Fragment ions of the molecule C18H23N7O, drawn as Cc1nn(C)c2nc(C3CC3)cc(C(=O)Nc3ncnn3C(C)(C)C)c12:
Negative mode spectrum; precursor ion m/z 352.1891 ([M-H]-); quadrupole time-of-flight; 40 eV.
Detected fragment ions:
mz,intensity
109.016,100
171.080,8
186.104,30
224.093,2
254.105,20
296.127,54
352.190,11
